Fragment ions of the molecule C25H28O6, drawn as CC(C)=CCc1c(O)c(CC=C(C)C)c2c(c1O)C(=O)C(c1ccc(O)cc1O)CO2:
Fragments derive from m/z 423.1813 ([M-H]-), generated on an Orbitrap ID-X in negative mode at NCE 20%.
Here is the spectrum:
423.1781	100	C25H27O6-
161.0242	60	C9H5O3-
261.1479	49	C16H21O3-
286.0464	4	C15H10O6-
